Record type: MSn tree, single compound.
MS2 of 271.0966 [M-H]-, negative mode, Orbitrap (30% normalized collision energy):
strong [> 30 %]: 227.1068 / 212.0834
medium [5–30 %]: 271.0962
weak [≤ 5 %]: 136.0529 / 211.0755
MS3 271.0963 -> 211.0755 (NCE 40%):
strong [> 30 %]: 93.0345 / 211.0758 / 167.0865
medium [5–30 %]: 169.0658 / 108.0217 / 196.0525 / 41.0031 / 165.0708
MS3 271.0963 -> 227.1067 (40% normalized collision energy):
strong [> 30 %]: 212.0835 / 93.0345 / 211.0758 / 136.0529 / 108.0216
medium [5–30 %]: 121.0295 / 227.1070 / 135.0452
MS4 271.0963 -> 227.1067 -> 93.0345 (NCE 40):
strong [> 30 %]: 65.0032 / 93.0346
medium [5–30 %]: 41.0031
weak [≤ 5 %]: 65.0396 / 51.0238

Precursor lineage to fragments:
C16H15O4- -(C2H4O2)-> C14H11O2-
C16H15O4- -(CO2)-> C15H15O2- -(C9H10O)-> C6H5O-
Neutral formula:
C16H16O4
What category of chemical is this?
Phenylpropanoids and polyketides / Stilbenes
Which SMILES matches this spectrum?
c1ccccc1CCc1cc(OC)cc(O)c1C(=O)O
